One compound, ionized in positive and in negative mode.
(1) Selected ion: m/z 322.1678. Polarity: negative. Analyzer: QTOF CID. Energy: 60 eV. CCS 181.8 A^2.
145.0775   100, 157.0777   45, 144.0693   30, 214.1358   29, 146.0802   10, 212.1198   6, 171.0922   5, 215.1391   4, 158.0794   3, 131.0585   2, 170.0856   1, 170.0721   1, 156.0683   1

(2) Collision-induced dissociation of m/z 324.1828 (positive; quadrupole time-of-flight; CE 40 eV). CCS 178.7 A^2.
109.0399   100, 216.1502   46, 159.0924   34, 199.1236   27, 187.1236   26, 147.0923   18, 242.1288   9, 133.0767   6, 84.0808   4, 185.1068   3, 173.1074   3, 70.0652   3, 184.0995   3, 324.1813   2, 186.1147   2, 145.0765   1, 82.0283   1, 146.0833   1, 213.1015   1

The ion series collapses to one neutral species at 323.1751 from 322.1678 as [M-H]-; 323.1755 from 324.1828 as [M+H]+.
Formula: C18H21N5O
Fragments: from the [M+H]+ precursor, 216.1502 C13H18N3+, 199.1236 C13H15N2+, 187.1236 C12H15N2+, 159.0924 C10H11N2+, 109.0399 C5H5N2O+
Smiles: Cc1ccc2[nH]c(C3CCCN(C(=O)c4cn[nH]c4C)C3)nc2c1
Name: 5-methyl-2-[1-(5-methyl-1H-pyrazole-4-carbonyl)piperidin-3-yl]-1H-1,3-benzodiazole
